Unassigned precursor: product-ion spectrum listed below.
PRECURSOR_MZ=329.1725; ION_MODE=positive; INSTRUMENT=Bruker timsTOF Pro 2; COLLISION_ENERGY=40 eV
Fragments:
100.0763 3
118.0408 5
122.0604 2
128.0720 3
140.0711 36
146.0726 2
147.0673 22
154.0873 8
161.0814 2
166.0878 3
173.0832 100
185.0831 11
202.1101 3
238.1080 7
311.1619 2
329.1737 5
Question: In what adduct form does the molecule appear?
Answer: [M+H]+
Question: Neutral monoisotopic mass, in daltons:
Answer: 328.1648
Question: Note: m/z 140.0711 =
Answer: C7H10NO2+
Question: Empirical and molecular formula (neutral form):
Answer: C16H20N6O2
Question: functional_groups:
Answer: amide, lactam, aniline nitrogen, nitrile, pyrimidine
Question: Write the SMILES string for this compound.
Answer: Cc1cc(C#N)nc(N2CC(N3CC(C(=O)N(C)C)CC3=O)C2)n1
Question: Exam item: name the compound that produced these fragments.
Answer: 1-[1-(4-cyano-6-methylpyrimidin-2-yl)azetidin-3-yl]-N,N-dimethyl-5-oxopyrrolidine-3-carboxamide
